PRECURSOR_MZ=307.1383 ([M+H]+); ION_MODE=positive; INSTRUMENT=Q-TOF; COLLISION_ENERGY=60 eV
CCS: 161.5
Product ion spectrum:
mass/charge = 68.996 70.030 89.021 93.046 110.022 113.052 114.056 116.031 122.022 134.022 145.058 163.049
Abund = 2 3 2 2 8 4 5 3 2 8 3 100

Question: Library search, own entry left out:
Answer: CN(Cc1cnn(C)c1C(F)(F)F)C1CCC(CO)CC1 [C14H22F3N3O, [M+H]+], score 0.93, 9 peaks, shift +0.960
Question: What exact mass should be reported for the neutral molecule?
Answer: 306.1304
Question: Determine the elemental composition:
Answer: C12H17F3N4O2
Question: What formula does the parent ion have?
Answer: C12H18F3N4O2+
Question: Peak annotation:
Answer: 163.049 C6H6F3N2+; 134.022 C5H3F3N+; 114.056 C5H8NO2+; 70.030 C3H4NO+
Question: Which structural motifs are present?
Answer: urea, morpholine, pyrazole, trifluoromethyl
Question: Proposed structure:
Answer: CN(Cc1cn(C)nc1C(F)(F)F)C(=O)N1CCOCC1
Question: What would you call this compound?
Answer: N-methyl-N-{[1-methyl-3-(trifluoromethyl)-1H-pyrazol-4-yl]methyl}morpholine-4-carboxamide
